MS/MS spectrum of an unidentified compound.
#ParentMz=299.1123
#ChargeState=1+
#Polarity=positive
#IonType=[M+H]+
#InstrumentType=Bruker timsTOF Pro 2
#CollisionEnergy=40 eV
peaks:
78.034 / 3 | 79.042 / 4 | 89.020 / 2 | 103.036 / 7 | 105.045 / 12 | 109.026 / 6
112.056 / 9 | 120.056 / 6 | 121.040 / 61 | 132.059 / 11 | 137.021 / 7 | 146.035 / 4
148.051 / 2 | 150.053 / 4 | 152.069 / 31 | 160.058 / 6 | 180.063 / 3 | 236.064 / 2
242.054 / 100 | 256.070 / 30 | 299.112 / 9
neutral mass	298.1041
precursor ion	C13H14F3N4O+
fragments	256.070 C11H9F3N3O+, 242.054 C10H7F3N3O+, 152.069 C6H9F3N+, 121.040 C6H5N2O+, 112.056 C6H7FN+
formula	C13H13F3N4O
rdbe	8
groups	tertiary amine, pyridine, pyrrolidine, trifluoromethyl
smiles	CN1CC(c2nc(-c3ccncc3)no2)C(C(F)(F)F)C1
